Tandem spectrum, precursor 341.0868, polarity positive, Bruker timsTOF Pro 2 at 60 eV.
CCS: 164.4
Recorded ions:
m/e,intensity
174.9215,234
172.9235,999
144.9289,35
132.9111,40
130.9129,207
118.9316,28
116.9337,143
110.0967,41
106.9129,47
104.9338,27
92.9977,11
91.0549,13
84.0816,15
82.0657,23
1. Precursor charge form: [M+H]+
2. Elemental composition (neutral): C15H21BrN2O2
3. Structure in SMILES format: C1CC2CN(C(=O)c3ccoc3Br)CCC1N2C(C)C
